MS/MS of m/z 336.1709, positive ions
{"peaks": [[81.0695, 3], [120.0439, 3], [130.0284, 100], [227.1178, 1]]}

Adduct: [M+H]+
Candidate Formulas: C20H21N3O2 (+0.7 ppm), C17H25ClF3N (+2.6 ppm), C15H21F4N3O (+4.6 ppm); 20 CHNOPSFCl formulas within 5 ppm
Formula: C20H21N3O2
Fragments: 130.0284 C8H4NO+
Groups: amide; nitrile; benzene ring; pyridine; piperidine
Smiles: Cc1cccc(OCC2CCCN(C(=O)c3cccc(C#N)c3)C2)n1
Instrument: Orbitrap ID-X
Collision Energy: NCE 60%
